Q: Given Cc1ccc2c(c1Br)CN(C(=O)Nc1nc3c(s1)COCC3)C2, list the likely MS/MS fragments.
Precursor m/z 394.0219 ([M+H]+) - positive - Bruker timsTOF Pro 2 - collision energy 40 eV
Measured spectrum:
{"peak_list": {"131.073": 13,"153.012": 36,"182.980": 4,"183.023": 100,"184.978": 5,"210.976": 8,"212.007": 20,"237.987": 52}}
Ion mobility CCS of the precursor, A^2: 186.8
